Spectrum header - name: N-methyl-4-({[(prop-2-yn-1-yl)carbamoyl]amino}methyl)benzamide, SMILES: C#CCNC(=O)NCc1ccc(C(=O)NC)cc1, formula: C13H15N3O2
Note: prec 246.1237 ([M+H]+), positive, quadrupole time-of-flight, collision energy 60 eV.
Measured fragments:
77.039=349 C6H5+, 78.047=198 C6H6+, 89.039=514 C7H5+, 90.046=501 C7H6+, 91.054=481 C7H7+, 105.058=140 C7H7N+, 119.073=214 C8H9N+, 120.081=1000 C8H10N+.
